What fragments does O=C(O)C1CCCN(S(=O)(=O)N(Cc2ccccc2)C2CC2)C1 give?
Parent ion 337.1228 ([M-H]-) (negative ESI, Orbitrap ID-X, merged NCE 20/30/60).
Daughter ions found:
337.123 / 36; 293.133 / 34; 148.043 / 100; 128.071 / 2; 64.970 / 34; 63.962 / 46
